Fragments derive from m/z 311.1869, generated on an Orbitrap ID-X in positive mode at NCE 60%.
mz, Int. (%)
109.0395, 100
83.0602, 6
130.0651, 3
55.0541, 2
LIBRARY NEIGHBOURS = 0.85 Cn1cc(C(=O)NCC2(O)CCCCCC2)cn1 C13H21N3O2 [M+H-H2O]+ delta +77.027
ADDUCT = [M+H]+
NEUTRAL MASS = 310.1794
FORMULA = C18H22N4O
FRAGMENTS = 130.0651 C9H8N+; 109.0395 C5H5N2O+; 83.0602 C4H7N2+
SMILES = Cn1cc(C(=O)Nc2ccc(C3CC3NCC3CC3)cc2)cn1
